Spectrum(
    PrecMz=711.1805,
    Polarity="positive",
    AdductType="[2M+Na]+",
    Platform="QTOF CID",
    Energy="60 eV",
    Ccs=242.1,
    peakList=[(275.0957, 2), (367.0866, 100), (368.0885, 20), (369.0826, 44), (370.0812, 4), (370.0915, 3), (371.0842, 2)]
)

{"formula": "C15H21ClN2O3S", "rdbe": "6", "groups": "amide; sulfonamide; benzene ring; aryl chloride", "smiles": "CC(C)(NC(=O)CCN1CCCS1(=O)=O)c1cccc(Cl)c1"}
